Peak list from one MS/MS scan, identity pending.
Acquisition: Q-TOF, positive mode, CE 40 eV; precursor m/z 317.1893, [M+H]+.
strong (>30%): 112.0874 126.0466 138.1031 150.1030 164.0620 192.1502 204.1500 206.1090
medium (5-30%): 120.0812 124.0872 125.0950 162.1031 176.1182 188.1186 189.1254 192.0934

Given [M+H]+, one obtains M = 317.1893 - 1.0073 = 316.1820 Da.
Exam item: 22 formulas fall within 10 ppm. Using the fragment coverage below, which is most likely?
C13H22F2N6O -0.9 ppm, 78%
C16H21FN6 +2.7 ppm, 100%
C15H26ClFN4 -3.1 ppm, 61%
C13H25FN6S -8.0 ppm, 78%
C11H24N8OS +8.4 ppm, 58%
Fragment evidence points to C16H21FN6; deviation +2.7 ppm, 9 rings plus double bonds.
Top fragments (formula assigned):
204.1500 C12H18N3+, loss of C4H4FN3
192.1502 C11H18N3+, loss of C5H4FN3
164.0620 C8H7FN3+, loss of C8H15N3
150.1030 C8H12N3+, loss of C8H10FN3
138.1031 C7H12N3+, loss of C9H10FN3
126.0466 C5H5FN3+, loss of C11H17N3
112.0874 C5H10N3+, loss of C11H12FN3
Give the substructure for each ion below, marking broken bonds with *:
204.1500 *CC(c1nc(C(C)C)n[nH]1)C(C*)C1CC1
164.0620 *C1CN(c2cc(F)ncn2)CC1*
138.1031 *CC(*)c1nc(C(C)C)n[nH]1
112.0874 *c1nc(C(C)C)n[nH]1
Name: 4-[(3R,4R)-3-cyclopropyl-4-[3-(propan-2-yl)-1H-1,2,4-triazol-5-yl]pyrrolidin-1-yl]-6-fluoropyrimidine; Formula: C16H21FN6; SMILES: CC(C)c1n[nH]c(C2CN(c3cc(F)ncn3)CC2C2CC2)n1
